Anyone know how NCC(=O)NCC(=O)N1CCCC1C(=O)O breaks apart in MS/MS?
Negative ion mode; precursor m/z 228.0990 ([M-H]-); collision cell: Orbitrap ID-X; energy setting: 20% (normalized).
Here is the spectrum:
m/e:
74.0243 83.0248 113.0353 114.0557 184.1086 228.0981
Relative:
4 3 86 100 78 75
annotation:
[C2H4NO2-] [C3H3N2O-] [C4H5N2O2-] [C5H8NO2-] [C8H14N3O2-] [C9H14N3O4-]
